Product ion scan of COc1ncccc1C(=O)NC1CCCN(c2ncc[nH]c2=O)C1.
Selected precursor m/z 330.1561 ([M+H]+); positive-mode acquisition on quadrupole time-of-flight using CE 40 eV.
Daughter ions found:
[219.1125,4.1];[178.0985,46.6];[161.0713,2.5];[150.0673,27.7];[137.0716,2.6];[136.0403,100.0];[124.0516,24.6];[112.0515,3.1];[106.0294,2.6];[97.0402,3.0];
[80.0500,5.6];[78.0343,7.6]
